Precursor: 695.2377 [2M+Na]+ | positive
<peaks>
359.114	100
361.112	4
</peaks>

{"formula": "C17H21ClN2O3", "precursor_ion": "C34H42Cl2N4NaO6+", "instrument": "Bruker timsTOF Pro 2", "collision_energy": "40 eV", "ccs": "249.0"}
